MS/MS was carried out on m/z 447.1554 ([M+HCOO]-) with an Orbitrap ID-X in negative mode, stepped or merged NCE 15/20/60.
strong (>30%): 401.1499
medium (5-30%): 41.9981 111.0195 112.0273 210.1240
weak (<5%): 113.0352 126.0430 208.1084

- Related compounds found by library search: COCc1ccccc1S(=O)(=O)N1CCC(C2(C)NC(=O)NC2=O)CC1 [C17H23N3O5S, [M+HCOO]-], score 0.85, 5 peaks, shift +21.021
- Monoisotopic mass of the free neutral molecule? 402.1571
- Candidate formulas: C19H23ClN6O2 (+0.2 ppm), C17H24F6N2S (+1.9 ppm), C13H23F4N6O2P (+3.9 ppm); 67 CHNOPSFCl formulas within 5 ppm
- From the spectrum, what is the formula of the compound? C19H23ClN6O2
- Proposed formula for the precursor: C20H24ClN6O4-
- What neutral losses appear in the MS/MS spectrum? CH2O2 (formic acid from the adduct) to 401.1499
- Are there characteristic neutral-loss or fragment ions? 41.9981 = cyanate
- Present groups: imide, tertiary amine, urea, benzene ring, piperidine, aryl chloride
- Output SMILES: Cn1c(CN2CCC(C3(C)NC(=O)NC3=O)CC2)nnc1-c1ccc(Cl)cc1
